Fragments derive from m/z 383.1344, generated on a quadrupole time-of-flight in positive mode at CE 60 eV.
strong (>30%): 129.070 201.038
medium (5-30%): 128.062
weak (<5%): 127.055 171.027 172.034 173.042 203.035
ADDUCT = [M+H]+
FORMULA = C20H19FN4OS
SMILES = Cc1cc(C(=O)N2CCN(c3ncc(F)cn3)CC2)sc1-c1ccccc1
